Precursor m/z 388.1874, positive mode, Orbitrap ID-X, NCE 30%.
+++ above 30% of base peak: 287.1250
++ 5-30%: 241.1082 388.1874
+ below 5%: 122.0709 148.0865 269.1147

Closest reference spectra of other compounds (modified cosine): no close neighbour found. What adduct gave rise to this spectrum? [M+H]+. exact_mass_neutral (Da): 387.1808. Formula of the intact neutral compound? C21H21N7O. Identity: 1-{6-[4-(PYRIMIDIN-2-YL)PIPERAZIN-1-YL]PYRIDAZINE-3-CARBONYL}-2,3-DIHYDRO-1H-INDOLE. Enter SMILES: O=C(c1ccc(N2CCN(c3ncccn3)CC2)nn1)N1CCc2ccccc21.
